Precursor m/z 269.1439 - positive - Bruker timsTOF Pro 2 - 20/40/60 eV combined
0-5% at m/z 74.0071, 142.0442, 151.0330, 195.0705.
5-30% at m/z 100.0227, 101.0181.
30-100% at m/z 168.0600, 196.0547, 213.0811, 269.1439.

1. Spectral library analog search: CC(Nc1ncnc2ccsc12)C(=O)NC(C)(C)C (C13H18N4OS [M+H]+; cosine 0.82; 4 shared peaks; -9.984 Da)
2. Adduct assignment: [M+H]+
3. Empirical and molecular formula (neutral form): C12H20N4OS
4. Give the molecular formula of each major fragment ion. 213.0811 C8H13N4OS+; 196.0547 C8H10N3OS+; 168.0600 C7H10N3S+
5. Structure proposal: CC(Nc1nc(C2CC2)ns1)C(=O)NC(C)(C)C
